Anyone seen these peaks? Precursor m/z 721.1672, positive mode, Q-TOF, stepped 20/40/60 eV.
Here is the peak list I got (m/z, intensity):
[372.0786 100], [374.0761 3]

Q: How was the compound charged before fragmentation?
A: [2M+Na]+
Q: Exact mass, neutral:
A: 349.0896
Q: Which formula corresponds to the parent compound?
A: C16H16FN3O3S
